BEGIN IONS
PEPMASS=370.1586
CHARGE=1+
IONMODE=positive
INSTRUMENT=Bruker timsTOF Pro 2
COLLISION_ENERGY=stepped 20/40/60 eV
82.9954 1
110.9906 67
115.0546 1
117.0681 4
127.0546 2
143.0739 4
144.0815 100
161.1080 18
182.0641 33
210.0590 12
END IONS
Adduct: [M+H]+. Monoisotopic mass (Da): 369.1511. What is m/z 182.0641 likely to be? C9H12NOS+. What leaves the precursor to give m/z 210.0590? C10H12N2. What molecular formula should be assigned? C20H23N3O2S. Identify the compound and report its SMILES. c12ccccc1c(CCNC(=O)C(NC(=O)c1cccs1)C(C)C)c[nH]2. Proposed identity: N-[2-(1H-indol-3-yl)ethyl]-3-methyl-2-[(thiophen-2-yl)formamido]butanamide.
